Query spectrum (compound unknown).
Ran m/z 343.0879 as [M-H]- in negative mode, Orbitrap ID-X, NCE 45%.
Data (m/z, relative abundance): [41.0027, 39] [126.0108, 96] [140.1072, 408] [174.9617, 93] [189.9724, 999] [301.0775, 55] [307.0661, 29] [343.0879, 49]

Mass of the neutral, [M-H]- basis: 343.0879 + 1.0073 = 344.0952 Da
formula_candidates=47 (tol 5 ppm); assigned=C15H21ClN2O3S; error=-2.8 ppm; rdbe=6
Formulas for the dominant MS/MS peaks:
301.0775 C13H18ClN2O2S-, loss of C2H2O
189.9724 C6H5ClNO2S-, loss of C9H15NO
174.9617 C6H4ClO2S-, loss of C9H16N2O
140.1072 C8H14NO-, loss of C7H6ClNO2S
41.0027 C2HO-, loss of C13H19ClN2O2S
Substructures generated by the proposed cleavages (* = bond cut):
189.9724 *NS(=O)(=O)c1ccc(Cl)cc1
174.9617 *S(=O)(=O)c1ccc(Cl)cc1
140.1072 *CC(=O)N1CCC(C)CC1
Top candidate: 4-Chloro-N-[3-(4-methyl-piperidin-1-yl)-3-oxo-propyl]-benzenesulfonamide, C15H21ClN2O3S, SMILES CC1CCN(C(=O)CCNS(=O)(=O)c2ccc(Cl)cc2)CC1
